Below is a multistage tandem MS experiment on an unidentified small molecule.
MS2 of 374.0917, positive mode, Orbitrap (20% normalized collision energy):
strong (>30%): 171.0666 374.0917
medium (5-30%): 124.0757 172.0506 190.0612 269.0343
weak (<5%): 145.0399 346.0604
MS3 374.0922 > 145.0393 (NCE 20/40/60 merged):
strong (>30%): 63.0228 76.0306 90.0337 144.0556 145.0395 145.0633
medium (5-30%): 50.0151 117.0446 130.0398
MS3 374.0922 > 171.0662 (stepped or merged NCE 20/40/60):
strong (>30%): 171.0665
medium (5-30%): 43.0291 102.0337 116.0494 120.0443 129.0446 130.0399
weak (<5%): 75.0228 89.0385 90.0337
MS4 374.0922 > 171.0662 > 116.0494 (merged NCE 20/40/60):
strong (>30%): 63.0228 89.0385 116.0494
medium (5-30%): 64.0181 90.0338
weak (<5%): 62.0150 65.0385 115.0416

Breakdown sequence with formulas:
C16H16N5O4S+ -(C7H9NO4S)-> C9H7N4+ -(CHN3)-> C8H6N+
- Identify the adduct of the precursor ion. [M+H]+
- what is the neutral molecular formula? C16H15N5O4S
- SMILES: CCOc1ncccc1S(=O)(=O)NC(=O)c1ccc(-n2cnnc2)cc1
